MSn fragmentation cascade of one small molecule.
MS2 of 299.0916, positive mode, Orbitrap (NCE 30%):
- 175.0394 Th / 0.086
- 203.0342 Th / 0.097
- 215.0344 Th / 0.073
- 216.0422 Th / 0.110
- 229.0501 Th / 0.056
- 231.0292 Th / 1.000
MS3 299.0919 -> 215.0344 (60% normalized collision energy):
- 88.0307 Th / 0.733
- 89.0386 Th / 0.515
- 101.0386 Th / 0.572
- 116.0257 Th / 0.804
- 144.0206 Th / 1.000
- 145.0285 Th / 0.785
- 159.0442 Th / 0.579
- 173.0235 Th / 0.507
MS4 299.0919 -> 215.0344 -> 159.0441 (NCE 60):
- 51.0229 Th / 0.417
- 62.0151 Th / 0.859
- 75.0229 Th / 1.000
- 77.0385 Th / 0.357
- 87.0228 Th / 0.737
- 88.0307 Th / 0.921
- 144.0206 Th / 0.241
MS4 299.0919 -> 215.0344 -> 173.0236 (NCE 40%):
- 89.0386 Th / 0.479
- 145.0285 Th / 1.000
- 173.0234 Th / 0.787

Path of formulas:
C17H15O5+ -(C5H8O)-> C12H7O4+ -(C2O2)-> C10H7O2+
C17H15O5+ -(C5H8O)-> C12H7O4+ -(C2H2O)-> C10H5O3+
So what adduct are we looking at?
[M+H-H2O]+
Identify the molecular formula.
C17H16O6
Class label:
Furanocoumarins
Metabolite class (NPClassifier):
Shikimates and Phenylpropanoids > Coumarins
Candidate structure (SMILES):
C=C(C)C(O)COc1c2ccoc2c(OC)c2oc(=O)ccc12
Name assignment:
Apaensin
